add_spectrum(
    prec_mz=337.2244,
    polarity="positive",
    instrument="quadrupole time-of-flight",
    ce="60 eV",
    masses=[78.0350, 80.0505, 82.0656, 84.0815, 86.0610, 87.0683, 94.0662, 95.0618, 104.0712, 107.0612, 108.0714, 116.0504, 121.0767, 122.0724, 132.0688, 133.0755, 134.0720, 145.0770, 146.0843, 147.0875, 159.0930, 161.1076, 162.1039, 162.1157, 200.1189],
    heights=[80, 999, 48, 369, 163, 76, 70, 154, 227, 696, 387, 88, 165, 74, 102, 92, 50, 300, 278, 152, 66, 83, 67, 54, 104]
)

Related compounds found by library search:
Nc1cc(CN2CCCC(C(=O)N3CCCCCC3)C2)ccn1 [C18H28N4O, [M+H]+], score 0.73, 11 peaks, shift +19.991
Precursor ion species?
[M+H]+
Elemental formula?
C17H28N4O3
Annotated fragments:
146.0843 C9H10N2+, 145.0770 C9H9N2+, 121.0767 C7H9N2+, 107.0612 C6H7N2+, 104.0712 C4H10NO2+, 86.0610 C4H8NO+, 84.0815 C5H10N+, 80.0505 C5H6N+
Output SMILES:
CN(C)C(=O)COCC1CN(Cc2ccnc(N)c2)CC(C)(C)O1
